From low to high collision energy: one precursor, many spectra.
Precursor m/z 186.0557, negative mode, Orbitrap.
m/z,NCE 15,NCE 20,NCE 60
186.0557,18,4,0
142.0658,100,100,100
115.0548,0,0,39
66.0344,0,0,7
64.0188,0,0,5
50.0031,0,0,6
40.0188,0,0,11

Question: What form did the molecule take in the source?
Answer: [M-H]-
Question: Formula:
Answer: C11H9NO2
Question: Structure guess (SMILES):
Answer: O=C(O)c1[nH]ccc1-c1ccccc1
Question: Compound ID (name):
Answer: 3-Phenyl-1H-pyrrole-2-carboxylic acid
